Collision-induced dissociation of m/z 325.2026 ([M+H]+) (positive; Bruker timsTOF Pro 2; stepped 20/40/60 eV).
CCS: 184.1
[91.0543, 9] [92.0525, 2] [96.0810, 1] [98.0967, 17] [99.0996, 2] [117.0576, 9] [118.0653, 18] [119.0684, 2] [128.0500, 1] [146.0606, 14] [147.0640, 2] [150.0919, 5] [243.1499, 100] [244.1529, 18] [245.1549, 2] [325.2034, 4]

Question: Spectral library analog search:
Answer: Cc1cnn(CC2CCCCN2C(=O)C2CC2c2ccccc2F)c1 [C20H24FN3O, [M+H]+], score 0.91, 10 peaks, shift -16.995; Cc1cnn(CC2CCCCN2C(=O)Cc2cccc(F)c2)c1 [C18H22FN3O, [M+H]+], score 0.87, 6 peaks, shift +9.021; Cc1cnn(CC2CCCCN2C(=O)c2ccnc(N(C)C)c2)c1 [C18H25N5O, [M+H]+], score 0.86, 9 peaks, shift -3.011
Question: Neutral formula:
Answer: C19H24N4O
Question: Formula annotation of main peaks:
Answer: 243.1499 C15H19N2O+, 146.0606 C9H8NO+, 118.0653 C8H8N+, 98.0967 C6H12N+, 91.0543 C7H7+
Question: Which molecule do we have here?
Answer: 3-(2-{2-[(4-methyl-1H-pyrazol-1-yl)methyl]piperidine-1-carbonyl}cyclopropyl)pyridine
Question: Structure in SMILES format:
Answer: C1CCCC(Cn2cc(C)cn2)N1C(=O)C1CC1c1cccnc1
